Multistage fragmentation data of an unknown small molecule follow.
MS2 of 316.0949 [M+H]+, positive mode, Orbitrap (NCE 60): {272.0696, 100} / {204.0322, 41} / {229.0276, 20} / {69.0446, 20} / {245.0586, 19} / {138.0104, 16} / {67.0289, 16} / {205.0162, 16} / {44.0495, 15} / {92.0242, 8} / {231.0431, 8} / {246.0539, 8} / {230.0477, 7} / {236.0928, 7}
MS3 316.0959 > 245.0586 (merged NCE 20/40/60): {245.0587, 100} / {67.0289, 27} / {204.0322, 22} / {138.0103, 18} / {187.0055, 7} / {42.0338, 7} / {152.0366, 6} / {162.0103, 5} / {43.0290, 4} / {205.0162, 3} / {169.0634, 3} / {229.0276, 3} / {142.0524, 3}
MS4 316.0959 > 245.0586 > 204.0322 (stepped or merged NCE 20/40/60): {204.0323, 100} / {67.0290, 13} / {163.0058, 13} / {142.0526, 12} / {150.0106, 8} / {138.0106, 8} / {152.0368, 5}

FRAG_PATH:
C15H15ClN5O+ -(C3H5NO)-> C12H10ClN4+ -(C2H3N)-> C10H7ClN3+
{"formula": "C15H14ClN5O", "smiles": "N#Cc1c(N)nc(N2CCOCC2)nc1-c1ccc(Cl)cc1"}
